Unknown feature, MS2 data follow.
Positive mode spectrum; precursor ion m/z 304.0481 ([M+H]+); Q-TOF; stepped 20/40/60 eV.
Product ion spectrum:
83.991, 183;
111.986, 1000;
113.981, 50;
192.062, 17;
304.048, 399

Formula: C10H8F3N5OS
Smiles: O=C(c1cscn1)N1CCn2c(nnc2C(F)(F)F)C1
